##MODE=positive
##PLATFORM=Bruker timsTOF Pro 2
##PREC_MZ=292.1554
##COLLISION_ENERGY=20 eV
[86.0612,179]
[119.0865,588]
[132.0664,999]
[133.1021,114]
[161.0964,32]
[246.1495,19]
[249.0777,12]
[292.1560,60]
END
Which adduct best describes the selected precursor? [M+H]+. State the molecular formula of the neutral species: C16H21NO4. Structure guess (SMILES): Cc1ccc(CCC(=O)N2CCOCC2C(=O)O)c(C)c1. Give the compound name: 4-[3-(2,4-dimethylphenyl)propanoyl]morpholine-3-carboxylic acid.
